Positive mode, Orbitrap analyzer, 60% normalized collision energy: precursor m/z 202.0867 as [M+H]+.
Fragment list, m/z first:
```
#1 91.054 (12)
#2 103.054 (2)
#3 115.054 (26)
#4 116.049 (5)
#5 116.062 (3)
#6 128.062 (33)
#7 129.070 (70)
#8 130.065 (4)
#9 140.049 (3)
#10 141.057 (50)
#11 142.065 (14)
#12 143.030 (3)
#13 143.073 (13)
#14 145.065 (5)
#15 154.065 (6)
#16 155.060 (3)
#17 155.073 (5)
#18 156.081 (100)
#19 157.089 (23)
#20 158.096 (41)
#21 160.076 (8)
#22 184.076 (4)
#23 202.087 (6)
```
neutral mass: 201.0790
precursor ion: C12H12NO2+
formula: C12H11NO2
smiles: Cc1ccc2cc(C(=O)O)c(C)nc2c1
name: 2,7-Dimethylquinoline-3-carboxylic acid
